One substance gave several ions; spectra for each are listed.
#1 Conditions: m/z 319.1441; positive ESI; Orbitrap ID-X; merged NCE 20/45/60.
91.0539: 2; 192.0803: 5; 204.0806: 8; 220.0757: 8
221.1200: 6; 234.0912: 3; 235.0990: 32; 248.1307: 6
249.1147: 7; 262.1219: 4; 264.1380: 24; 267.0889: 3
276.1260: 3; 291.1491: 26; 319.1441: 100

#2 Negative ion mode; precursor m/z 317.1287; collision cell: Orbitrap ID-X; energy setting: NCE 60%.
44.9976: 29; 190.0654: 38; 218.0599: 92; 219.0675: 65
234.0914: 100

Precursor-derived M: 318.1368 from 319.1441 as [M+H]+, 318.1360 from 317.1287 as [M-H]-.
FORMULA	C20H18N2O2
FRAGMENTS	from the [M+H]+ precursor, 291.1491 C19H19N2O+; 248.1307 C17H16N2+; 235.0990 C16H13NO+; 220.0757 C15H10NO+; 204.0806 C15H10N+
SMILES	COc1cccc(-c2cc(C(=O)NC3CC3)c3ccccc3n2)c1
